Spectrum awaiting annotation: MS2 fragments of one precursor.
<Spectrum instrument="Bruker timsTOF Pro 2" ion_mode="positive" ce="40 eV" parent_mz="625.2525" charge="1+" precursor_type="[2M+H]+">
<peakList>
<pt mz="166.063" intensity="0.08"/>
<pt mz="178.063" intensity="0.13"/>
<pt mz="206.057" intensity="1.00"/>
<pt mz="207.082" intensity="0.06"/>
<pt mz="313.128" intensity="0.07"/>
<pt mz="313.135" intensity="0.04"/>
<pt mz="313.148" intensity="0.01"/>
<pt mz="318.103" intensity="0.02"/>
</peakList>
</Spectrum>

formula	C16H16N4O3
groups	amide; nitrile; benzene ring; pyrimidine
smiles	c1(C#N)cn(CC)c(=O)n(CC(=O)Nc2ccc(C)cc2)c1=O
